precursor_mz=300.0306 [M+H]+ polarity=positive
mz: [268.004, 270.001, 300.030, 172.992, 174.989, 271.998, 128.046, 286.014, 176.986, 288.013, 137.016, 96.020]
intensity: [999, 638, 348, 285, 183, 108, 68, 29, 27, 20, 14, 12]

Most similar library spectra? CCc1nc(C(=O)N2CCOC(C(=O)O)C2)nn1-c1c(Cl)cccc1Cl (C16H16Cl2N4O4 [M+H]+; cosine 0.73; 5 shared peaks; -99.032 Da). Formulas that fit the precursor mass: C12H11Cl2N3O2 (+1.6 ppm), C8H4ClF2N9 (-4.4 ppm), C8H15ClN3O3PS (-9.0 ppm); 61 CHNOPSFCl formulas within 10 ppm. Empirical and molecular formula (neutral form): C12H11Cl2N3O2. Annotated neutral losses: CH4O (methanol) to 268.004. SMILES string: COC(=O)c1ncn(CCc2cccc(Cl)c2Cl)n1. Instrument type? Bruker timsTOF Pro 2. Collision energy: 20 eV. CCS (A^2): 161.4.
